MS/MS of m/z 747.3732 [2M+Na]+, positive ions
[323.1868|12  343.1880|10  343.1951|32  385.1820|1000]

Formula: C19H24F2N4O
Groups: amide, aniline nitrogen, benzene ring, pyrazole
Smiles: CC(C)Cn1ncc(C(=O)N2CCN(C)c3ccccc3C2)c1C(F)F
Instrument: Bruker timsTOF Pro 2
Collision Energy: 60 eV
Ccs: 265.2
